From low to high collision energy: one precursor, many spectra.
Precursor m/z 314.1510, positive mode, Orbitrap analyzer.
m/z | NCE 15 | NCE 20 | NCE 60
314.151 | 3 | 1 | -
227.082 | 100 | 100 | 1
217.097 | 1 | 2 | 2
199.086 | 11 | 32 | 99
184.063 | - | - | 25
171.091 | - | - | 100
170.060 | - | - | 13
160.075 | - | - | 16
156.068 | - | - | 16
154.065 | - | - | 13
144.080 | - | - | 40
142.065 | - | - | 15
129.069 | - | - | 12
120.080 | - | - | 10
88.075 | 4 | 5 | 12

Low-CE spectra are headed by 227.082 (C13H11N2O2+); high-CE spectra are headed by 171.091 (C11H11N2+).
Adduct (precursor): [M+H]+
Which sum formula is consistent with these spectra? C17H19N3O3
Proposed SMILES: Cc1ccccc1-c1ccc(=O)n(CC(=O)N2CCOCC2)n1
